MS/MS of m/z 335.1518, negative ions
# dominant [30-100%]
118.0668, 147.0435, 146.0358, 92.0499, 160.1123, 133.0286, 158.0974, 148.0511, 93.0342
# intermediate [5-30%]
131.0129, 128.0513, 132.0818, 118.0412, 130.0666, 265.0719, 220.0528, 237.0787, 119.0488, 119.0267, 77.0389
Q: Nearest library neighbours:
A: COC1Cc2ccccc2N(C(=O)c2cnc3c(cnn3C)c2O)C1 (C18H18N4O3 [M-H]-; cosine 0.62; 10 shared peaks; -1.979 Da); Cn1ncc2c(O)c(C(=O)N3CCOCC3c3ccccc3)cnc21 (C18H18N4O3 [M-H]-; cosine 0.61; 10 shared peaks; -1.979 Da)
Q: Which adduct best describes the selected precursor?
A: [M-H]-
Q: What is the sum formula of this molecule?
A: C19H20N4O2
Q: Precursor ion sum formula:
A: C19H19N4O2-
Q: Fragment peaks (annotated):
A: 146.0358 C7H4N3O-; 118.0668 C8H8N-; 92.0499 C6H6N-
Q: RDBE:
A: 12
Q: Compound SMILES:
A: Cn1ncc2c(O)c(C(=O)N(CC3CCC3)c3ccccc3)cnc21
Q: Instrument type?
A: Bruker timsTOF Pro 2
Q: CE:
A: 60 eV
Q: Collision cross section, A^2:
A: 182.5
